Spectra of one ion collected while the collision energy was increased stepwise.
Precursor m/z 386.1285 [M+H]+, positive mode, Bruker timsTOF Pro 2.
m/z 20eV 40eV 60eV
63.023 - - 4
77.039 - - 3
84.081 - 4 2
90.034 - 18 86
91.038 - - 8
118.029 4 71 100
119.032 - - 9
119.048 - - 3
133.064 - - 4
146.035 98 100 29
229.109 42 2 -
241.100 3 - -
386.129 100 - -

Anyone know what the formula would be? C18H19N5O3S. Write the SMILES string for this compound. O=C(c1ccc2[nH]nnc2c1)N1CCC(NS(=O)(=O)c2ccccc2)CC1.
